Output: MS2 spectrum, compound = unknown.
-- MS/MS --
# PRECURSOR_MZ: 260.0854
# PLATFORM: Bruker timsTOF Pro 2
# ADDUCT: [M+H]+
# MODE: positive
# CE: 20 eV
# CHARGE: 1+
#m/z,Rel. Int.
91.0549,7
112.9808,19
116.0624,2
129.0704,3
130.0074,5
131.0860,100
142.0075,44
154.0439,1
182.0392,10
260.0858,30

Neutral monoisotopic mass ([M+H]+): 260.0854 - 1.0073 = 259.0781 Da
Of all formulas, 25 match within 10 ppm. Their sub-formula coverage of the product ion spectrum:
C7H12F3N3O4 +0.5 ppm, 86%
C13H13N3OS +0.7 ppm, 100%
C8H16F2NO4P -1.5 ppm, 90%
C12H15ClFNO2 +2.3 ppm, 70%
C10H14FN3O2S -3.7 ppm, 100%
Rather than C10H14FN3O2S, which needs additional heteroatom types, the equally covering C13H13N3OS is selected (+0.7 ppm, RDBE 9).
Formulas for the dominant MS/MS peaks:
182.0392 C7H8N3OS+, loss of benzene (C6H6)
142.0075 C4H4N3OS+, loss of C9H10
131.0860 C10H11+, loss of C3H3N3OS
112.9808 C3HN2OS+, loss of C10H13N
91.0549 C7H7+, loss of C6H7N3OS; benzyl/tropylium
Fragment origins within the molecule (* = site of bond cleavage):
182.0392 *C1CCCN1C(=O)c1cnsn1
142.0075 *CN(*)C(=O)c1cnsn1
131.0860 *CCCC(*)c1ccccc1
112.9808 *C(=O)c1cnsn1
Note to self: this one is O=C(c1cnsn1)N1CCCC1c1ccccc1, C13H13N3OS.
